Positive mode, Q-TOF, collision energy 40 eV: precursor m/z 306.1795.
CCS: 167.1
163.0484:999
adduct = [M+H]+
neutral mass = 305.1715
candidate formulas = C14H22F3N3O (+2.4 ppm), C16H23N3O3 (-5.6 ppm), C17H21F2N3 (+6.1 ppm); 16 CHNOPSFCl formulas within 10 ppm
formula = C14H22F3N3O
precursor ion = C14H23F3N3O+
fragments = 163.0484 C6H6F3N2+
smiles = C1C(NCc2cn(C)nc2C(F)(F)F)C(C)(C)OC1(C)C
